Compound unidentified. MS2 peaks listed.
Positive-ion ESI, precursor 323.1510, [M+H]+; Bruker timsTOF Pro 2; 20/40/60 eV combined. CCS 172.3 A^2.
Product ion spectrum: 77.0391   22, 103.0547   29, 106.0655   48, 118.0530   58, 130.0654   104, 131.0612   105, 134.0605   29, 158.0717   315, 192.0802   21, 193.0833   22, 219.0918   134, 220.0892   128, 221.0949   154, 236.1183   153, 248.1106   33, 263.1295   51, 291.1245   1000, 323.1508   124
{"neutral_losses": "CH4O (methanol) to 291.1245", "formula": "C18H18N4O2", "smiles": "COC(=O)c1cc(NCc2c[nH]nc2-c2cccnc2)ccc1C"}
